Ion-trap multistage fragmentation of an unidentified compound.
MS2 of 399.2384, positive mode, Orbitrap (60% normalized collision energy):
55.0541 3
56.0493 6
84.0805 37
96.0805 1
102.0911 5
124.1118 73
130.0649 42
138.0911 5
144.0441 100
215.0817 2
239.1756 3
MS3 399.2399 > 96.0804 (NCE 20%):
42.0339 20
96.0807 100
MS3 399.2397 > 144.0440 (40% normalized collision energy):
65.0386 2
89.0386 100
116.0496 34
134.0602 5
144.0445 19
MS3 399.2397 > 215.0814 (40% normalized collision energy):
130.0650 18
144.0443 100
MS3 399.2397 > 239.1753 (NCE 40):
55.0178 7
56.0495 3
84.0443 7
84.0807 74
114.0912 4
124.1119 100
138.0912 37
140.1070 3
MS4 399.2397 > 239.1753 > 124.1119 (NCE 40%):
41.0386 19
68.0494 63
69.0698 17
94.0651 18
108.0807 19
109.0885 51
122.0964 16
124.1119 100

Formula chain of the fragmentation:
C22H31N4O3+ -(C16H21N3O3)-> C6H10N+
C22H31N4O3+ -(C13H25N3O2)-> C9H6NO+
C22H31N4O3+ -(C10H20N2O)-> C12H11N2O2+
C22H31N4O3+ -(C9H8N2O)-> C13H23N2O2+ -(C5H9NO2)-> C8H14N+
Adduct	[M+H]+
Formula	C22H30N4O3
Smiles	CC1(O)CCN(C2CCN(C(=O)CCNC(=O)c3cc4ccccc4[nH]3)CC2)C1
